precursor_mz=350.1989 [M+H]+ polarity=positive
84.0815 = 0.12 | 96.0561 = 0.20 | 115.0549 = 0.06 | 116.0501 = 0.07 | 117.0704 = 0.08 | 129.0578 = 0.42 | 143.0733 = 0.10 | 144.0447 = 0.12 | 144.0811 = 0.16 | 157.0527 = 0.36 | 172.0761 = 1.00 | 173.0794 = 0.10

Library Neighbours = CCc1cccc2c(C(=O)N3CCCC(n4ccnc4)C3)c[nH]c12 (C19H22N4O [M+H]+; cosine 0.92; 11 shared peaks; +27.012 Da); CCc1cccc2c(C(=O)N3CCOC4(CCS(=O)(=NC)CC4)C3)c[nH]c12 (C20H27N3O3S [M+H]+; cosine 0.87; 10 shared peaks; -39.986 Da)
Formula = C20H23N5O
Precursor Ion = C20H24N5O+
Fragments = 172.0761 C11H10NO+, 157.0527 C8H5N4+, 144.0811 C10H10N+, 144.0447 C9H6NO+, 143.0733 C10H9N+, 129.0578 C9H7N+, 96.0561 C4H6N3+, 84.0815 C5H10N+
Groups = amide; benzene ring; indole; piperidine
Smiles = CCc1cccc2c(C(=O)N3CCC(Nc4cccnn4)CC3)c[nH]c12
Instrument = Bruker timsTOF Pro 2
Collision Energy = 60 eV
